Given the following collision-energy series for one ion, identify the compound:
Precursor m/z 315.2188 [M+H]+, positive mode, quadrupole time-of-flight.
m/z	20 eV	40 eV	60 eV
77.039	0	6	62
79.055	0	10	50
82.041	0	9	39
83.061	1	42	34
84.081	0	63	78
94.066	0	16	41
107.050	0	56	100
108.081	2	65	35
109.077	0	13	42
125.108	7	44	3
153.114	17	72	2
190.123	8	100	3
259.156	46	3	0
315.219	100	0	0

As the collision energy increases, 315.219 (C18H27N4O+) gives way to 107.050 (C7H7O+) as the dominant ion.
FRAGMENTS: 259.156 C14H19N4O+, 190.123 C12H16NO+, 153.114 C7H13N4+, 109.077 C6H9N2+, 108.081 C7H10N+, 107.050 C7H7O+, 94.066 C6H8N+, 84.081 C5H10N+
FORMULA: C18H26N4O
SMILES: CC(C)(C)n1cc(CN2Cc3ccccc3OC(C)(C)C2)nn1
NAME: 4-[(1-tert-butyl-1H-1,2,3-triazol-4-yl)methyl]-2,2-dimethyl-2,3,4,5-tetrahydro-1,4-benzoxazepine
